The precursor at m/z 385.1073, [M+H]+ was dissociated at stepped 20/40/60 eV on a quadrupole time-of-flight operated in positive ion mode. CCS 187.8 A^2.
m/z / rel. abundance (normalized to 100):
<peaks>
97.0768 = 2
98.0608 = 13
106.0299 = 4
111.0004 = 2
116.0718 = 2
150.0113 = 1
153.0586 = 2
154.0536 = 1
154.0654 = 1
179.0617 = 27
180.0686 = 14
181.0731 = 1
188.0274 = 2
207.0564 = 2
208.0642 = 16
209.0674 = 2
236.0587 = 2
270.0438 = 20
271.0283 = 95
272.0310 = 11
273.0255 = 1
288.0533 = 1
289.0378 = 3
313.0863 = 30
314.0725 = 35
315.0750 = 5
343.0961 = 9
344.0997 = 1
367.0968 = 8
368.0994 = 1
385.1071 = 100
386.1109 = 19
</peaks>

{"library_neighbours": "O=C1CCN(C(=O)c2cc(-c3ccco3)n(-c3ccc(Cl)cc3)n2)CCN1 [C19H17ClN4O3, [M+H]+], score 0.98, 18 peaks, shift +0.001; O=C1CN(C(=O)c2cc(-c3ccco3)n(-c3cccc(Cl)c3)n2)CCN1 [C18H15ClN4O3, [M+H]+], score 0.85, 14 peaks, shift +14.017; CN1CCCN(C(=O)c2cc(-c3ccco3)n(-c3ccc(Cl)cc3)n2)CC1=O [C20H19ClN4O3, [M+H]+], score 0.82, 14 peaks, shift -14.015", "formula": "C19H17ClN4O3", "fragments": "367.0968 C19H16ClN4O2+, 343.0961 C17H16ClN4O2+, 314.0725 C16H13ClN3O2+, 313.0863 C16H14ClN4O+, 271.0283 C14H8ClN2O2+, 270.0438 C14H9ClN3O+, 180.0686 C12H8N2+, 98.0608 C5H8NO+", "smiles": "O=C1CCN(C(=O)c2cc(-c3ccco3)n(-c3cccc(Cl)c3)n2)CCN1"}
